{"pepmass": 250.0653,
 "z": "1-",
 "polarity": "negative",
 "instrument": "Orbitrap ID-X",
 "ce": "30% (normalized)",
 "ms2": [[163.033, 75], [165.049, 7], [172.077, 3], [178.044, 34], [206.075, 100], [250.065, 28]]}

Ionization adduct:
[M-H]-
Possible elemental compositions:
C11H13N3O2S (-1.1 ppm), C9H15FNO4P (+1.2 ppm), C5H12F3N3O5 (-1.3 ppm); 10 CHNOPSFCl formulas within 5 ppm
From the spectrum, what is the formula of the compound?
C11H13N3O2S
Record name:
2-(5,6-Dimethyl-thieno[2,3-d]pyrimidin-4-ylamino)-propionic acid
Inferred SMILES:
n1cnc2sc(C)c(C)c2c1NC(C)C(=O)O
